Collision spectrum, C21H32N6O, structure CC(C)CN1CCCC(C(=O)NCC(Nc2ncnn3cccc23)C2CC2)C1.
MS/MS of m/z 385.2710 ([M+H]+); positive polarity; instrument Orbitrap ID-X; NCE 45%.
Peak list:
{(168.1383 100) C10H18NO+; (140.1432 53) C9H18N+; (100.1118 32) C6H14N+; (84.0804 14) C5H10N+; (251.2118 10) C15H27N2O+; (201.1137 9) C11H13N4+; (98.0961 5) C6H12N+; (135.0662 4) C6H7N4+; (166.1219 4) C10H16NO+; (112.0754 4) C6H10NO+}
